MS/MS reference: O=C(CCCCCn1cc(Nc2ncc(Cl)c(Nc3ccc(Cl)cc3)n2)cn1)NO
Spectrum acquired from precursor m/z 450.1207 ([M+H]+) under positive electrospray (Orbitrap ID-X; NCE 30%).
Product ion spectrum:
432.1102 100 C19H20Cl2N7O+
294.0314 38
69.0697 31 C5H9+
267.0200 27
321.0417 21 C13H11Cl2N6+
450.1204 21 C19H22Cl2N7O2+
255.0201 21 C10H9Cl2N4+
417.0993 19 C19H19Cl2N6O+
112.0755 18 C6H10NO+
84.0807 6 C5H10N+
135.0916 6 C8H11N2+
306.0306 5
279.0206 3
389.1050 3 C18H19Cl2N6+
130.0862 3 C6H12NO2+
86.0963 3 C5H12N+
151.0868 2
98.0961 2 C6H12N+
405.1008 2
